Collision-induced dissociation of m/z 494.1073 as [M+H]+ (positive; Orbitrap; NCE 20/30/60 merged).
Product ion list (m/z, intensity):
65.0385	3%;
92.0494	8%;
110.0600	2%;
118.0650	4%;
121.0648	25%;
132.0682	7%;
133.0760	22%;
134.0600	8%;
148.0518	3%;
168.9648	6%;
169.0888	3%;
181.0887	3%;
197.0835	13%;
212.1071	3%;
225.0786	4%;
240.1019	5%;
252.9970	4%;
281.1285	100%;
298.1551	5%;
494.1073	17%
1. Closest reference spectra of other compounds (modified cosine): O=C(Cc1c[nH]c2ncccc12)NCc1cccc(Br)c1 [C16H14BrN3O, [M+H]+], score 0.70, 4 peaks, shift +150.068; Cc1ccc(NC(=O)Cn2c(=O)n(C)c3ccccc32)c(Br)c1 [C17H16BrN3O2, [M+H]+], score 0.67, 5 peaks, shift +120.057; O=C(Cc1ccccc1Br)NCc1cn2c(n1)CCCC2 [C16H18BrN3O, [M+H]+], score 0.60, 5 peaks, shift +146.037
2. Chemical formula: C25H24BrN3O3
3. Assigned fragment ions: 281.1285 C17H17N2O2+; 133.0760 C8H9N2+; 121.0648 C8H9O+
4. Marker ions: 121.0648 = methoxybenzyl
5. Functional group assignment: amide; methoxy; benzene ring; aryl bromide
6. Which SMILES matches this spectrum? COc1ccc(CC(=O)Nc2ccc(C(C)=NNC(=O)Cc3ccc(Br)cc3)cc2)cc1
